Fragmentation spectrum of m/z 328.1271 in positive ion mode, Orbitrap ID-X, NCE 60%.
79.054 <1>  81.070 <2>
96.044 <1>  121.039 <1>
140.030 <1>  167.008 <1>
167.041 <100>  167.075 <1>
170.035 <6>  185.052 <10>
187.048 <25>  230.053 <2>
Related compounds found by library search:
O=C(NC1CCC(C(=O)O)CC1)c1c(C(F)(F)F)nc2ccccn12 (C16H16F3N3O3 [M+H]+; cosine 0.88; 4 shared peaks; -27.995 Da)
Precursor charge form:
[M+H]+
Computed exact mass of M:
327.1195
Which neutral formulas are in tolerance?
C17H20ClF2NO (-1.0 ppm), C15H16F3N3O2 (+1.1 ppm), C10H14FN9O3 (-1.7 ppm), C10H19F6N3S (-1.7 ppm), C9H21N5O6S (-4.4 ppm); 29 CHNOPSFCl formulas within 5 ppm
Which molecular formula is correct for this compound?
C15H16F3N3O2
Precursor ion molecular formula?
C15H17F3N3O2+
functional_groups:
amide; alcohol; pyridine; imidazole; trifluoromethyl
Best-matching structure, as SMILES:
O=C(NC1CCC(O)CC1)c1c(C(F)(F)F)nc2ccccn12
